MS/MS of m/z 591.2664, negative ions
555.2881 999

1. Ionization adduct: [M+Cl]-
2. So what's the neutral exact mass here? 556.2971
3. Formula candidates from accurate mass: C31H44N2O5S (-0.2 ppm), C24H50ClN4O4PS (-1.6 ppm), C28H45FN2O6S (-2.2 ppm), C24H46F5O6P (+3.2 ppm), C30H49ClO5S (-3.5 ppm); 136 CHNOPSFCl formulas within 5 ppm
4. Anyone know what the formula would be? C31H44N2O5S
5. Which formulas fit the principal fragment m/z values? 555.2881 C31H43N2O5S-
6. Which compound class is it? Organic oxygen compounds > Organooxygen compounds > Carbonyl compounds
7. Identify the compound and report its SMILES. CCCCc1oc2ccc(NS(C)(=O)=O)cc2c1C(=O)c1ccc(OCCCN(CCCC)CCCC)cc1
8. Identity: Dronedarone
9. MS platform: Orbitrap ID-X
10. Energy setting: NCE 15%
